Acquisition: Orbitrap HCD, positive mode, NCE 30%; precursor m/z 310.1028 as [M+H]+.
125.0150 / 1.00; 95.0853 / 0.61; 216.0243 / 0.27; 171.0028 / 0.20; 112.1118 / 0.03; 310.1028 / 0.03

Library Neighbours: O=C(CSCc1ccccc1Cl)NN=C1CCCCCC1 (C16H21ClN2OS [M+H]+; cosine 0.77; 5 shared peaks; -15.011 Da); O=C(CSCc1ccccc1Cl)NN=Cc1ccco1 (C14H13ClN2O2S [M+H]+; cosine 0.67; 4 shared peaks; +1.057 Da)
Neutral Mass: 309.0954
Formula: C16H20ClNOS
Precursor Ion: C16H21ClNOS+
Fragments: 216.0243 C9H11ClNOS+, 125.0150 C7H6Cl+, 95.0853 C7H11+
Diagnostic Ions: 125.0150 = chlorobenzyl
Smiles: O=C(CSCc1ccccc1Cl)NC1CC2CCC1C2
Name: N-bicyclo[2.2.1]hept-2-yl-2-[(2-chlorobenzyl)sulfanyl]acetamide
